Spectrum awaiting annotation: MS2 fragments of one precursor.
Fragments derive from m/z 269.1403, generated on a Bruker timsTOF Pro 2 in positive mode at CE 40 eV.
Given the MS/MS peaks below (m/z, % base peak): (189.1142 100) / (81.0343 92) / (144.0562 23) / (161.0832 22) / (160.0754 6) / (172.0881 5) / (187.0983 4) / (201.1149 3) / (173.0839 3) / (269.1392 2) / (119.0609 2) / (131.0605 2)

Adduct [M+H]+ -> M = 269.1403 - 1.0073 = 268.1330 Da
Mass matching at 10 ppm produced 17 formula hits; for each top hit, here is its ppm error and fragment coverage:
C15H16N4O +2.3 ppm, 100%
C13H21N2O2P -3.9 ppm, 100%
C14H21ClN2O -4.5 ppm, 97%
Coverage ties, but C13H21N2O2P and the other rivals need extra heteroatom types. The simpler C15H16N4O is right (+2.3 ppm; RDBE 10).
The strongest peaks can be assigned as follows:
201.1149 C11H13N4+, loss of C4H4O
189.1142 C10H13N4+, loss of C5H4O
187.0983 C10H11N4+, loss of C5H6O
172.0881 C10H10N3+, loss of C5H7NO
161.0832 C8H9N4+, loss of C7H8O
144.0562 C8H6N3+, loss of C7H11NO
81.0343 C5H5O+, loss of C10H12N4
Rough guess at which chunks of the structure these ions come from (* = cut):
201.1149 *CNc1nc(NCC)nc2ccccc12
189.1142 *Nc1nc(NCC)nc2ccccc12
187.0983 *Nc1nc(NCC)nc2ccccc12
172.0881 *c1nc(NCC)nc2ccccc12
The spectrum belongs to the C15H16N4O compound c1ccc2c(NCc3ccco3)nc(NCC)nc2c1.
